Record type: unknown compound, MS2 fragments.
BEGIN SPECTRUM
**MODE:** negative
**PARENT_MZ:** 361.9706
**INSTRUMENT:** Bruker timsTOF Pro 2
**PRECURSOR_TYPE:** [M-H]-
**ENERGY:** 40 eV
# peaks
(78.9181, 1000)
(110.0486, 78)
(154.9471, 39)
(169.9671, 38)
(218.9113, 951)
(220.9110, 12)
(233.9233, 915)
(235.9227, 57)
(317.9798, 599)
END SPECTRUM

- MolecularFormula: C12H14BrNO5S
- Molecular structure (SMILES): COC1(C(=O)O)CCN(S(=O)(=O)c2cccc(Br)c2)C1
